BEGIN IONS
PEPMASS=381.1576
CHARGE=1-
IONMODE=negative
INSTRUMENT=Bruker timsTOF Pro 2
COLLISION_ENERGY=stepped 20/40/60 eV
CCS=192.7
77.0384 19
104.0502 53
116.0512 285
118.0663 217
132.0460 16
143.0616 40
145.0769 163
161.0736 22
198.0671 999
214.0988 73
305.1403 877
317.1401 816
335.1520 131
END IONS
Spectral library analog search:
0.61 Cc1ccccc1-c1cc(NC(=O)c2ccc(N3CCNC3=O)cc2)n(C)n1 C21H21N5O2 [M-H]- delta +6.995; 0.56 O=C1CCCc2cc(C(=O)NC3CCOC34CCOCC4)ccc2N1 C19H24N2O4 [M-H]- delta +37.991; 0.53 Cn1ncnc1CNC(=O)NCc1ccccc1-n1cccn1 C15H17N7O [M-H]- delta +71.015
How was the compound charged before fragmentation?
[M+HCOO]-
Neutral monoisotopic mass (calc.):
336.1586
Molecular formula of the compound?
C19H20N4O2
Q: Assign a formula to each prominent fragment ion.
317.1401 C19H17N4O-, 305.1403 C18H17N4O-, 198.0671 C11H8N3O-, 118.0663 C8H8N-, 116.0512 C8H6N-
Substructures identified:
alcohol; urea; benzene ring; pyrazole
Best-matching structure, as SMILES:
O=C(NCc1ccccc1-n1cccn1)NC(CO)c1ccccc1
